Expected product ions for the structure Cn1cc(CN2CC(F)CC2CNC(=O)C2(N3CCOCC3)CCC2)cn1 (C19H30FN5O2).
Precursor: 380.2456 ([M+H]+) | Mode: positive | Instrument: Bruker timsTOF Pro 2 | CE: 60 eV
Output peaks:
major: m/z 95.061 [C5H7N2+]
moderate: m/z 112.076 [C6H10NO+] 140.108 [C8H14NO+]
minor: m/z 138.092 [C8H12NO+]
